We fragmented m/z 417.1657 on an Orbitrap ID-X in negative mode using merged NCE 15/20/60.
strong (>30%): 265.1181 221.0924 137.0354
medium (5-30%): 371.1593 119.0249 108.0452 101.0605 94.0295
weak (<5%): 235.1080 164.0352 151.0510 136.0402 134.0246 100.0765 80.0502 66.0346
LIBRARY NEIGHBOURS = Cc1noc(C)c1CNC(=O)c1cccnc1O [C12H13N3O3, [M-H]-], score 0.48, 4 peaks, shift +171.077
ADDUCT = [M+HCOO]-
NEUTRAL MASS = 372.1685
FORMULA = C20H24N2O5
FRAGMENTS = 265.1181 C13H17N2O4-; 221.0924 C11H13N2O3-; 108.0452 C6H6NO-
CLASS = Pyridines and derivatives / Pyridinecarboxylic acids and derivatives
NAME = 3-Pyridinecarboxylic acid, 1,4-dihydro-6-(hydroxyphenylmethyl)-1-[2-[(3-methyl-1-oxobutyl)amino]ethyl]-4-oxo-
SMILES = CC(C)CC(=O)NCCn1cc(C(=O)O)c(=O)cc1C(O)c1ccccc1
